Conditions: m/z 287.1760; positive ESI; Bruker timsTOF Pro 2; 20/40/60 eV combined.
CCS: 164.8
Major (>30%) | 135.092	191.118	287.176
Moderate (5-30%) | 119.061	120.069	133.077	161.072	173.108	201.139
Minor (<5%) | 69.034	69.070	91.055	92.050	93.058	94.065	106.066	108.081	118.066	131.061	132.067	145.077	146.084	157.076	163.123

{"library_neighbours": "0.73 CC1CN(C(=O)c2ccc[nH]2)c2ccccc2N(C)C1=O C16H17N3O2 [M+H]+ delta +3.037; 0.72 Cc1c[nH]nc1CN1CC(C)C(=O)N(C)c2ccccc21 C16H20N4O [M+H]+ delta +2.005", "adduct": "[M+H]+", "formula": "C17H22N2O2", "fragments": "191.118 C11H15N2O+, 173.108 C11H13N2+, 135.092 C8H11N2+, 120.069 C7H8N2+, 119.061 C7H7N2+", "smiles": "CC1CN(C(=O)CCC2CC2)c2ccccc2N(C)C1=O"}
